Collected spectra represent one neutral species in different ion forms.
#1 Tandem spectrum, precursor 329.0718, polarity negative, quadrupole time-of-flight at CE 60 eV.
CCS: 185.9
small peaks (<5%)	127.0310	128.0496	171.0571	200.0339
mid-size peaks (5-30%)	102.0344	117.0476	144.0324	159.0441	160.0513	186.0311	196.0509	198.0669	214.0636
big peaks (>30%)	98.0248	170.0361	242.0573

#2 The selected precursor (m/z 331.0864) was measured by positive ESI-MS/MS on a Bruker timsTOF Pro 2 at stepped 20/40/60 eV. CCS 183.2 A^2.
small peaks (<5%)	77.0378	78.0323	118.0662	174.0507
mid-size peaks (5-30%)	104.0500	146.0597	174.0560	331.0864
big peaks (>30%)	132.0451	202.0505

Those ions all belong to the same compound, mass 330.0791 from 329.0718 as [M-H]-, 330.0791 from 331.0864 as [M+H]+.
formula: C15H14N4O3S
fragments: from the [M+H]+ precursor, 202.0505 C11H8NO3+, 174.0560 C10H8NO2+, 146.0597 C9H8NO+, 132.0451 C8H6NO+, 104.0500 C7H6N+
smiles: CCc1nnc(NC(=O)c2cccc(N3C(=O)CCC3=O)c2)s1
